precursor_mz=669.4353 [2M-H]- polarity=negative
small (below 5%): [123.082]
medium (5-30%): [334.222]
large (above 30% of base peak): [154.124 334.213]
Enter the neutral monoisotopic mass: 335.2209. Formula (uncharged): C18H29N3O3. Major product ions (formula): 334.213 C18H28N3O3-, 154.124 C9H16NO-. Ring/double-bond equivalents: 6. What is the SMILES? c1(CN(C)C(=O)C2(C(=O)O)C(C)(C)C2(C)C)c(C)nn(CC)c1C. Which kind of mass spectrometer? Bruker timsTOF Pro 2. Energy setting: 20/40/60 eV combined. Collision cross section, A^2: 257.2.
